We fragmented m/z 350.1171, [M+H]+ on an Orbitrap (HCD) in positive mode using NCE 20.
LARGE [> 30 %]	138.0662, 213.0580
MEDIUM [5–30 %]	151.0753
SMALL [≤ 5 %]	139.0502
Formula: C16H19N3O4S
Fragments: 213.0580 C10H13O3S+; 138.0662 C6H8N3O+
Smiles: n1nc(C(=O)NC(C)c2ccc(S(C)(=O)=O)c(OC)c2)ccc1C
